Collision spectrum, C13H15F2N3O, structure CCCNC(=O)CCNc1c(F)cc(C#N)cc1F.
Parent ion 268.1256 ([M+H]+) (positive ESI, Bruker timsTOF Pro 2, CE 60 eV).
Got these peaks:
(73.0086, 2),(74.0150, 4),(75.0230, 4),(93.0135, 9),(99.0118, 7),(100.0185, 95),(120.0248, 100),(127.0297, 27),(134.0281, 3),(139.0234, 7),(147.0353, 9),(148.0309, 38),(155.0352, 12),(167.0417, 47)
Ion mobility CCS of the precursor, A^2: 163.9
